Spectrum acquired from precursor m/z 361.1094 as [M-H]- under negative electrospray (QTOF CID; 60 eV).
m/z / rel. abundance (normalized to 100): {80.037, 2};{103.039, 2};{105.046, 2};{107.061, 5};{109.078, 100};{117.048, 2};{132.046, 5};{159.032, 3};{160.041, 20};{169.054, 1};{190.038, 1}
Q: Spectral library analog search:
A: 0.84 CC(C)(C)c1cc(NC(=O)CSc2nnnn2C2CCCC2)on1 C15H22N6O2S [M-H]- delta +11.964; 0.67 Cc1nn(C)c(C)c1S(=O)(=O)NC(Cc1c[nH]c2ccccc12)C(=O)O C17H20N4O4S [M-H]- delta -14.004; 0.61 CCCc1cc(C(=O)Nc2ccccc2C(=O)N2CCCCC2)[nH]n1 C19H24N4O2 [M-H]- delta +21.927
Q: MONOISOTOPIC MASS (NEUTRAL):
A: 362.1161
Q: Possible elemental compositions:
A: C15H18N6O3S (+1.6 ppm), C16H20F2O7 (-2.9 ppm), C13H28FO4PS2 (+4.4 ppm), C16H27O3PS2 (+7.6 ppm), C16H23ClO7 (+9.5 ppm); 112 CHNOPSFCl formulas within 10 ppm
Q: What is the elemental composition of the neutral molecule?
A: C15H18N6O3S
Q: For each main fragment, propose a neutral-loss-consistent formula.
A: 160.041 C9H6NO2-, 109.078 C6H9N2-, 107.061 C6H7N2-
Q: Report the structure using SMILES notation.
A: Cc1ccc(NC(=O)CSc2nnnn2C2CCCC2)cc1[N+](=O)[O-]
